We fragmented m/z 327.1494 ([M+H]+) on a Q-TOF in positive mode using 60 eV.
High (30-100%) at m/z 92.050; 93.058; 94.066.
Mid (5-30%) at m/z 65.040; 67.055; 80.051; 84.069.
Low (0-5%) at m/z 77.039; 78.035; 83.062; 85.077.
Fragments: 94.066 C6H8N+; 93.058 C6H7N+; 92.050 C6H6N+
Formula: C14H22N4O3S
Smiles: CCS(=O)(=O)NCC(=O)N1CCN(Cc2cccnc2)CC1
